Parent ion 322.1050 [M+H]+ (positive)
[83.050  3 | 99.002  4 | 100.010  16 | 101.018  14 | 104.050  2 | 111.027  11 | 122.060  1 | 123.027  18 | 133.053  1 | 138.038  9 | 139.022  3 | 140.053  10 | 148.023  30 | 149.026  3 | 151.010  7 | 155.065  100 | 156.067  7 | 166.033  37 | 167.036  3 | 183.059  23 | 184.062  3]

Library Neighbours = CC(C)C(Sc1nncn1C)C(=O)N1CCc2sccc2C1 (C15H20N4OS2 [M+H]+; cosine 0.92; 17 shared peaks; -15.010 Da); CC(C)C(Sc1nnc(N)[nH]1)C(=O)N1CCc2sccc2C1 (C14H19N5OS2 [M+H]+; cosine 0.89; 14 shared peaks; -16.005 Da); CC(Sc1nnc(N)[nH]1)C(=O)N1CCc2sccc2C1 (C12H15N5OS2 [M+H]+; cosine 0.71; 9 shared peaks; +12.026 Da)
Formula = C15H19N3OS2
Smiles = c1cc2c(s1)CCN(C(=O)C(Sc1ncc[nH]1)C(C)C)C2
Name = 2-(1H-imidazol-2-ylsulfanyl)-3-methyl-1-{4H,5H,6H,7H-thieno[3,2-c]pyridin-5-yl}butan-1-one
Instrument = Bruker timsTOF Pro 2
Collision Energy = 40 eV
Ccs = 174.9
